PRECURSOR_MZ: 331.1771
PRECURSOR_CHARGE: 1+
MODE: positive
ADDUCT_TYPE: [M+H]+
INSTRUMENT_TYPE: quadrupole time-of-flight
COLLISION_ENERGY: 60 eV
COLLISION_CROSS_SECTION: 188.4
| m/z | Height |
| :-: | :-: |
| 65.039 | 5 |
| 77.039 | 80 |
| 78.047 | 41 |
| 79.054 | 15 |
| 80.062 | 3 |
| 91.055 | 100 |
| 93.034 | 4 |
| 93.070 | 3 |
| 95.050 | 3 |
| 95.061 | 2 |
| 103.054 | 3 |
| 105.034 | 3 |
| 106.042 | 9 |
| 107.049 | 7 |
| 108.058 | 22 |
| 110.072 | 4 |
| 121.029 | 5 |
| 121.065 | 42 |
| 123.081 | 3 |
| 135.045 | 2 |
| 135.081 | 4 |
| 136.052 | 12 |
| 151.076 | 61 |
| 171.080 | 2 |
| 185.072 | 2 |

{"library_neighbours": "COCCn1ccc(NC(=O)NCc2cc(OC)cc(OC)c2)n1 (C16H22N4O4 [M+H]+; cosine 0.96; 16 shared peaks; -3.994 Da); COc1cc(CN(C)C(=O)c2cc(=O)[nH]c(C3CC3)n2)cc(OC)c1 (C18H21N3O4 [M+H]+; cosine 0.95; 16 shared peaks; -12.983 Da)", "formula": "C17H22N4O3", "precursor_ion": "C17H23N4O3+", "groups": "lactam, methoxy, tertiary amine, benzene ring, piperazine, pyrazole", "smiles": "COc1cc(CN2CCN(c3cnn(C)c3)C(=O)C2)cc(OC)c1"}
